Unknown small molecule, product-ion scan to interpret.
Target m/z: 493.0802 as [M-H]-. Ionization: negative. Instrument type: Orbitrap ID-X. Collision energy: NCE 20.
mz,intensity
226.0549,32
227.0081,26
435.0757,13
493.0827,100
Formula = C22H27BrN2O4S
Smiles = Cc1cc(OCC(=O)Nc2ccc(S(=O)(=O)N3CCCC3)cc2)c(C(C)C)cc1Br
